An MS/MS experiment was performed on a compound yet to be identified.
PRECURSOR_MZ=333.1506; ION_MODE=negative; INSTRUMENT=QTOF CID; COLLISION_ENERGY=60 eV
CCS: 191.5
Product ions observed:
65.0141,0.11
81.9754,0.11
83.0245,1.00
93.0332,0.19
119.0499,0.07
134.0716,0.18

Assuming [M-H]-, what neutral mass results? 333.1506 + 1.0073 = 334.1579 Da.
43 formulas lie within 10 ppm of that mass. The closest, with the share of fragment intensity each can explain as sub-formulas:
C15H22N6OS +0.9 ppm, 100%
C14H26N2O5S +4.9 ppm, 100%
C12H26N6OS2 -9.2 ppm, 100%
C15H22N6OS and C14H26N2O5S explain the fragments about equally well. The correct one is C15H22N6OS (+0.9 ppm, RDBE 8).
Candidate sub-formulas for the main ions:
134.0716 C7H8N3-, loss of C8H13N3OS
81.9754 C3NS-, loss of C12H21N5O
65.0141 C3HN2-, loss of C12H20N4OS
Portions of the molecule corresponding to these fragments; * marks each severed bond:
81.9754 *c1csc(*)n1
Compound: CC(=O)Nc1nc(CNC2CCc3nc(C(C)C)nn3C2)cs1; Formula: C15H22N6OS
